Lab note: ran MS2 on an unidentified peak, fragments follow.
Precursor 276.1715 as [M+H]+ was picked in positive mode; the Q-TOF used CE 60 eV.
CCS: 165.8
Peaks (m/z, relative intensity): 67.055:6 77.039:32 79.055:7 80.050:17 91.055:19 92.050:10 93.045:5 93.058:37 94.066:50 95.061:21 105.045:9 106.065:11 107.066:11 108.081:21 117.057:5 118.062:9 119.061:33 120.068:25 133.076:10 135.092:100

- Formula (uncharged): C15H21N3O2
- Please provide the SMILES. Cn1ncc2c1CCCC2NC(=O)C1CC12CCOC2
